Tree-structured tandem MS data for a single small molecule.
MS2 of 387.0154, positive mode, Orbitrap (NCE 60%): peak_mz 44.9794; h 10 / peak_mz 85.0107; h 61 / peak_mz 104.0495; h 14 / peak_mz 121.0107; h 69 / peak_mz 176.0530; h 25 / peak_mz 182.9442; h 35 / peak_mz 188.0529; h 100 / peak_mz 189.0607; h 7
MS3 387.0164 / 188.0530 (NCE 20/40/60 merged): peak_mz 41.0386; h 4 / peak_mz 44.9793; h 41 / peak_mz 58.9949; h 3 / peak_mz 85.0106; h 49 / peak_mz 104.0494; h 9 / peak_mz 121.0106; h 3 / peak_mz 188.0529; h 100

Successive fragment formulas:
C18H16BrN2OS+, minus C7H6BrNO gives C11H10NS+
- Fragmented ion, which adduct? [M+H]+
- Chemical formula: C18H15BrN2OS
- Give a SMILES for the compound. Cc1nc(-c2ccccc2)sc1CNC(=O)c1cccc(Br)c1
